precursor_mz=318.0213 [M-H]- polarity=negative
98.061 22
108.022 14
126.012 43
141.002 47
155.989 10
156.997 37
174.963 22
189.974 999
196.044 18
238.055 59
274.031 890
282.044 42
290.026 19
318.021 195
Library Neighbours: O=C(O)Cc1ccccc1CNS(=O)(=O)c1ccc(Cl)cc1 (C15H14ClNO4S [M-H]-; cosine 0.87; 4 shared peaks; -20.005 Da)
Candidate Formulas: C9H8F2N5O4P (+1.2 ppm), C12H14ClNO5S (+1.4 ppm), C10H7F6NO4 (+2.0 ppm), C9H16F2NO3PS2 (+2.7 ppm), C8H4F3N7O4 (+2.8 ppm); 39 CHNOPSFCl formulas within 5 ppm
Formula: C12H14ClNO5S
Fragments: 282.044 C12H12NO5S-; 274.031 C11H13ClNO3S-; 238.055 C11H12NO3S-; 189.974 C6H5ClNO2S-; 141.002 C6H5O2S-
Smiles: O=C(O)C1(O)CCCN(S(=O)(=O)c2ccccc2Cl)C1
Instrument: Orbitrap ID-X
Collision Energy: NCE 30
